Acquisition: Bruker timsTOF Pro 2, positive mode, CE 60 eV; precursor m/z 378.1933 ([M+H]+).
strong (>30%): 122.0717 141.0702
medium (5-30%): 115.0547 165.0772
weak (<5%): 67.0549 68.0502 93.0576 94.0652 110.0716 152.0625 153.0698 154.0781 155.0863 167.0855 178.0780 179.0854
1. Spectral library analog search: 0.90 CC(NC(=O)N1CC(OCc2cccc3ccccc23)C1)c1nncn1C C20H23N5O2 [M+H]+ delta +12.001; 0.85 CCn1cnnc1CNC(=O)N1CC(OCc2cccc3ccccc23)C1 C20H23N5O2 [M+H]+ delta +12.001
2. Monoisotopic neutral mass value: 377.1852
3. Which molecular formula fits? C21H23N5O2
4. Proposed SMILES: O=C(NCc1nnc2n1CCC2)N1CC(OCc2cccc3ccccc23)C1
